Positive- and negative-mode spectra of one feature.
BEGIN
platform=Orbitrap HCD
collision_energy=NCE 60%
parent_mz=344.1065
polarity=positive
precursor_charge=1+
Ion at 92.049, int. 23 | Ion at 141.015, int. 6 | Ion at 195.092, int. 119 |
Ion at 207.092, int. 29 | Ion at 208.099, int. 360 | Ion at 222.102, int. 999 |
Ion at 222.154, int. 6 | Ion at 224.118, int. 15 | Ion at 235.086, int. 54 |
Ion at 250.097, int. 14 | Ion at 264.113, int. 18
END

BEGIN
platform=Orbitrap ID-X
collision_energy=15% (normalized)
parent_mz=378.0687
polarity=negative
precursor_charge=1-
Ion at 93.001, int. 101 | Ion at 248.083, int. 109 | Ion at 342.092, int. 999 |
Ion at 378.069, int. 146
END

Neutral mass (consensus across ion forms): 343.0992 from 344.1065 as [M+H]+; 343.0993 from 378.0687 as [M+Cl]-
State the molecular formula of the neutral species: C17H17N3O3S
Which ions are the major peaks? from the [M+Cl]- precursor, 342.092 C17H16N3O3S-, 248.083 C15H10N3O-, 93.001 C2H5O2S-
Connectivity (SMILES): CS(=O)(=O)CC(=O)NCc1ccc(-n2cnc3ccccc32)cc1
